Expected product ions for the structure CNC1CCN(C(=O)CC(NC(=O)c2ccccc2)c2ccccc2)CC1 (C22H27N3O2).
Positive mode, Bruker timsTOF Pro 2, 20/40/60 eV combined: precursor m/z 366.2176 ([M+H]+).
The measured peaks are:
77.0401 196 C6H5+
84.0821 355 C5H10N+
96.0815 57 C6H10N+
103.0553 318 C8H7+
105.0345 999 C7H5O+
113.0718 443 C5H9N2O+
115.1238 695 C6H15N2+
131.0501 834 C9H7O+
141.1030 363 C7H13N2O+
210.0922 681 C14H12NO+
245.1658 301 C15H21N2O+
252.1028 842 C16H14NO2+
366.2186 976 C22H28N3O2+
